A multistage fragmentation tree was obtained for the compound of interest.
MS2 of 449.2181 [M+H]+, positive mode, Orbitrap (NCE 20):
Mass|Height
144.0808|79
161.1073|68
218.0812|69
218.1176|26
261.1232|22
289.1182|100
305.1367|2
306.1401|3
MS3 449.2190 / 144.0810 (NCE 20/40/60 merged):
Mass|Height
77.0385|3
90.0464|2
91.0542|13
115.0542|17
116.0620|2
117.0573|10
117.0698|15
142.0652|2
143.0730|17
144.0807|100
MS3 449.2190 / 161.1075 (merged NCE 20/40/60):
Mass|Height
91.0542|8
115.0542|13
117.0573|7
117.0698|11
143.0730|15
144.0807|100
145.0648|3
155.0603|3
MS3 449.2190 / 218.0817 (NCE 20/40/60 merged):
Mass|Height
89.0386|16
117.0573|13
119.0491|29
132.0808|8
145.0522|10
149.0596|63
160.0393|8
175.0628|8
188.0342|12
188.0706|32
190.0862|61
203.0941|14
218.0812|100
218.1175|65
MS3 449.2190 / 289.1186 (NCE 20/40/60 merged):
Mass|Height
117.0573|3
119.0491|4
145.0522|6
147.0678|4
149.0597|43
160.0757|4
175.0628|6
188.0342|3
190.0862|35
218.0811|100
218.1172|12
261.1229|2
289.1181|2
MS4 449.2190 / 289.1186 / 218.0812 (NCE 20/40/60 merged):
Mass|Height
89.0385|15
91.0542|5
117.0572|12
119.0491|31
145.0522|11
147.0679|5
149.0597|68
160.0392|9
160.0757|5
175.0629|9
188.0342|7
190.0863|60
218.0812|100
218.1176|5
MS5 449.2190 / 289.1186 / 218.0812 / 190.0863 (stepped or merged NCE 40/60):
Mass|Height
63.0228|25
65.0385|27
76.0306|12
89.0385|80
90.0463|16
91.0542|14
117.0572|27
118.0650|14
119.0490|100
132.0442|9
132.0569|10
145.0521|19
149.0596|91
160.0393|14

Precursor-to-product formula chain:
C25H29N4O4+, minus C15H19N3O4 gives C10H10N+
C25H29N4O4+, minus C15H16N2O4 gives C10H13N2+
C25H29N4O4+, minus C13H17N3O gives C12H12NO3+
C25H29N4O4+, minus C10H12N2 gives C15H17N2O4+, minus C3H5NO gives C12H12NO3+, minus CO gives C11H12NO2+
Q: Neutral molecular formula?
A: C25H28N4O4
Q: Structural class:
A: Organic acids and derivatives / Carboxylic acids and derivatives
Q: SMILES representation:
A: COc1ccc(OC)c2c1cc(C(=O)NC(C)C(=O)NCCc1c[nH]c3ccccc13)n2C
